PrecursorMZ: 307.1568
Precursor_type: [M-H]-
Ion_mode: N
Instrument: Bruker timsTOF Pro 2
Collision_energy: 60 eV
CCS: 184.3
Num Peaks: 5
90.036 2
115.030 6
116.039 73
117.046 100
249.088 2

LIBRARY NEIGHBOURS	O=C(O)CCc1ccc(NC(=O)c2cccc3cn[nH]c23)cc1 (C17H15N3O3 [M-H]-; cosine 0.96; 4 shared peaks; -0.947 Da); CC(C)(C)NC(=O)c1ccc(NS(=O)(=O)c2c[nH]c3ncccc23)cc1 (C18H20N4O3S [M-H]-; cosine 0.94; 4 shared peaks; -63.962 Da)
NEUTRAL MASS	308.1637
FORMULA	C18H20N4O
FRAGMENTS	117.046 C7H5N2-; 116.039 C7H4N2-; 115.030 C7H3N2-
SMILES	CN(C)CCc1ccc(NC(=O)c2cccc3cn[nH]c23)cc1
NAME	N-{4-[2-(dimethylamino)ethyl]phenyl}-1H-indazole-7-carboxamide
